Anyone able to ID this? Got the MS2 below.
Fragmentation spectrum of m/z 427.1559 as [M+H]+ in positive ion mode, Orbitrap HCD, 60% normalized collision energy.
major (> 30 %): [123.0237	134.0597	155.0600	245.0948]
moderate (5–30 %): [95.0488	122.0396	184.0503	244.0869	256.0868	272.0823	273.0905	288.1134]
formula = C25H19FN4O2
smiles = COc1ccc(C2=NN(C(=O)c3ccccc3F)C(c3ccc4nccnc4c3)C2)cc1
